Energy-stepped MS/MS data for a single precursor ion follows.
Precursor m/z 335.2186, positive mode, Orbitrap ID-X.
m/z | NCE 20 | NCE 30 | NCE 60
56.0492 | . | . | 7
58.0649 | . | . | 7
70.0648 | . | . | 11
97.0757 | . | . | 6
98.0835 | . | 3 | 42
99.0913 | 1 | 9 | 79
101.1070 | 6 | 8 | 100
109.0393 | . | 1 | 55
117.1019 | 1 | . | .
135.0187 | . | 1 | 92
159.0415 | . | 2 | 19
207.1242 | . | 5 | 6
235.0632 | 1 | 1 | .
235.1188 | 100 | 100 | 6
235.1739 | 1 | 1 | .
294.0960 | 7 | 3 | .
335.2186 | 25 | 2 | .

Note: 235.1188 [C11H15N4O2+] is the top peak at low CE, replaced by 101.1070 [C5H13N2+] once the energy is high.
Precursor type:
[M+H]+
What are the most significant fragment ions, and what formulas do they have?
235.1188 C11H15N4O2+, 135.0187 C6H3N2O2+, 109.0393 C5H5N2O+, 101.1070 C5H13N2+, 99.0913 C5H11N2+, 98.0835 C5H10N2+, 70.0648 C4H8N+
Chemical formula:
C16H26N6O2
Structure, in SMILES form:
CN1CCN(C(=O)Cc2[nH]ncc2C(=O)N2CCN(C)CC2)CC1
Name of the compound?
1-(4-methylpiperazin-1-yl)-2-[4-(4-methylpiperazine-1-carbonyl)-1H-pyrazol-5-yl]ethan-1-one
